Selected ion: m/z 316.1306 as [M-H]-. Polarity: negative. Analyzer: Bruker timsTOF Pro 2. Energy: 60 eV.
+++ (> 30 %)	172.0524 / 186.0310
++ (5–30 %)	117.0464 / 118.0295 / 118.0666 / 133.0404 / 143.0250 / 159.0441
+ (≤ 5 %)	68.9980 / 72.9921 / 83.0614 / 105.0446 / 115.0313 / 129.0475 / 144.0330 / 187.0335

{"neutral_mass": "317.1376", "fragments": "186.0310 C9H4N3O2-; 172.0524 C9H6N3O-; 118.0295 C7H4NO-", "formula": "C16H19N3O4", "rdbe": "9", "groups": "amide; benzene ring", "smiles": "c1(-c2nc(C(C)C)no2)ccc(NC(=O)C2COCCO2)cc1"}
